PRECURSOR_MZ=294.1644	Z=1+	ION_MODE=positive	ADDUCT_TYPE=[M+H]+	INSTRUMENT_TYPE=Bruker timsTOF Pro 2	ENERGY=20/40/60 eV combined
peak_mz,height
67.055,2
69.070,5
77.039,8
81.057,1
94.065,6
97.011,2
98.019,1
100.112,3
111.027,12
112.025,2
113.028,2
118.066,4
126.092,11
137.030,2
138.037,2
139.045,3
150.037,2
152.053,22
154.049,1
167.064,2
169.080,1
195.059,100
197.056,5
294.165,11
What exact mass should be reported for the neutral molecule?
293.1562
Fragment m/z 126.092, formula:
C7H12NO+
Formula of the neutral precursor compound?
C15H23N3OS
How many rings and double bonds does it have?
6
Proposed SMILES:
Cc1nc(C2CCCN2C(=O)N(C)C2CCCC2)cs1
